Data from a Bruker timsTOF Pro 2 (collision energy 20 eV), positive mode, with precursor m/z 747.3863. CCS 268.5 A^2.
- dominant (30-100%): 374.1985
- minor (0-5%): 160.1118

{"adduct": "[2M+H]+", "formula": "C22H23N5O", "fragments": "374.1985 C22H24N5O+, 160.1118 C11H14N+", "groups": "tertiary amine, benzene ring, pyrrolidine, pyrimidine", "smiles": "n1(C)c(=O)c2cc(C)ccc2n2c(CN3CCCC3c3ccccc3)nnc12"}
